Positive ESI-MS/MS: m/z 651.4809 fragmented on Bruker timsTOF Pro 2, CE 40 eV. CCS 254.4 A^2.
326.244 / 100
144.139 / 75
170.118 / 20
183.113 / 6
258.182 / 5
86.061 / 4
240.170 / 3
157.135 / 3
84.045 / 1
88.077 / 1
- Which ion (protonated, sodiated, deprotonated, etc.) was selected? [2M+H]+
- What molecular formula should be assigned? C17H31N3O3
- Major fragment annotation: 326.244 C17H32N3O3+; 170.118 C9H16NO2+; 144.139 C8H18NO+
- Structural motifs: lactam, urea
- So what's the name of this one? N-[(5-oxo-1-propylpyrrolidin-3-yl)methyl]-2-(propan-2-yl)-1,4-oxazepane-4-carboxamide
- Output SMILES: CCCN1CC(CNC(=O)N2CCCOC(C(C)C)C2)CC1=O
